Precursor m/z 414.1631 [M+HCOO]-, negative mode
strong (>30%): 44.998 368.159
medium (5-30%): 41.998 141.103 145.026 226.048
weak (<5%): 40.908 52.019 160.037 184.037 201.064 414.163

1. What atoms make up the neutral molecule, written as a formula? C18H22F3N3O2
2. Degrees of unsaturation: 8
3. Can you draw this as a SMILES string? N1(c2cccc(C(F)(F)F)c2)CC(NC(=O)CCC2CCNC2)CC1=O
4. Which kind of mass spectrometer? Orbitrap ID-X
5. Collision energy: NCE 15/20/60 merged
